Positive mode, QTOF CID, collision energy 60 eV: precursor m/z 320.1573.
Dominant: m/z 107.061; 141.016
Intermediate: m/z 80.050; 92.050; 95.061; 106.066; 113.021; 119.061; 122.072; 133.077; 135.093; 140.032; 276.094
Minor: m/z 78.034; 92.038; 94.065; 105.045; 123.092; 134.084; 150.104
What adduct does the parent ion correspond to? [M+H]+
Suggest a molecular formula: C17H19F2N3O
Key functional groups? amide, aniline nitrogen, benzene ring, pyridine, aryl fluoride
Molecular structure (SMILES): c1cc(C(=O)NCc2ccc(N(CC)CC)nc2)c(F)cc1F
